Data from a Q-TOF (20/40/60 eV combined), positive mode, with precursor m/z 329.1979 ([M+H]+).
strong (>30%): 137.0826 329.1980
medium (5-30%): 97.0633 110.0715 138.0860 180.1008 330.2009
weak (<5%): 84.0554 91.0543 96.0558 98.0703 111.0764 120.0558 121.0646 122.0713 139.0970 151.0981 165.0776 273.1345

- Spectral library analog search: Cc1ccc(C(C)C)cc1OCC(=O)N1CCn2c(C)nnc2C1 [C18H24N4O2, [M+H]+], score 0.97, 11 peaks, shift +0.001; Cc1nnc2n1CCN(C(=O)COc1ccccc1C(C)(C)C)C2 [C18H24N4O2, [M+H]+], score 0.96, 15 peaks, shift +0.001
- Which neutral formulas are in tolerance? C9H26FN8O2P (+1.8 ppm), C18H24N4O2 (+2.1 ppm), C15H28ClF3N2 (+4.0 ppm), C17H28O6 (+6.2 ppm); 29 CHNOPSFCl formulas within 10 ppm
- Molecular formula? C18H24N4O2
- Equivalents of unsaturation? 9
- Deduced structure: CCC(C)c1ccccc1OCC(=O)N1CCn2c(C)nnc2C1
- What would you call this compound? 2-[2-(butan-2-yl)phenoxy]-1-{3-methyl-5H,6H,7H,8H-[1,2,4]triazolo[4,3-a]pyrazin-7-yl}ethan-1-one
